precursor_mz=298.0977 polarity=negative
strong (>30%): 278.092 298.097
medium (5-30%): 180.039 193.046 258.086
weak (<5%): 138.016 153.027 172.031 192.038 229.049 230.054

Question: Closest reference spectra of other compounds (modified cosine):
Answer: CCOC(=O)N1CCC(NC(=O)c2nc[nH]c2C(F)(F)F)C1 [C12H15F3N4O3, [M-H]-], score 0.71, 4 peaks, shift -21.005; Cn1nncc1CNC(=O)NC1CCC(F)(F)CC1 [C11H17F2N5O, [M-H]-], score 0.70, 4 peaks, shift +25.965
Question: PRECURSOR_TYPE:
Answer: [M-H]-
Question: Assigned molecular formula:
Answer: C14H13F4N3
Question: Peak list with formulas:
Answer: 278.092 C14H11F3N3-; 258.086 C14H10F2N3-; 230.054 C12H6F2N3-; 180.039 C8H4F2N3-
Question: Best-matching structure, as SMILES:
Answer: Fc1cc2ncc(NCC3CCCC3(F)F)nc2cc1F
Question: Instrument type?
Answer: Bruker timsTOF Pro 2
Question: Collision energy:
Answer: stepped 20/40/60 eV
Question: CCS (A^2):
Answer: 162.0
